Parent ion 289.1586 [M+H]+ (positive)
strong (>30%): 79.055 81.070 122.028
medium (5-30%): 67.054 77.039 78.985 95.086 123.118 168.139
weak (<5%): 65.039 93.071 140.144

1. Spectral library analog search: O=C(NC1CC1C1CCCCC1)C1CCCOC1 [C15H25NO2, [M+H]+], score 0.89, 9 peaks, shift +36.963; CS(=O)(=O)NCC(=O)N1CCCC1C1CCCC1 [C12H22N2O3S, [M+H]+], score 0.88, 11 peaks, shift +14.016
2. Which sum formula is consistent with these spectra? C13H24N2O3S
3. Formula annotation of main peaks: 122.028 C3H8NO2S+; 81.070 C6H9+; 79.055 C6H7+
4. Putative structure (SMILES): CC1CC2CCCCC2N1C(=O)CN(C)S(C)(=O)=O
5. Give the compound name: N-methyl-N-[2-(2-methyl-octahydro-1H-indol-1-yl)-2-oxoethyl]methanesulfonamide
6. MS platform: Bruker timsTOF Pro 2
7. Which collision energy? 60 eV
8. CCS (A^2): 164.2
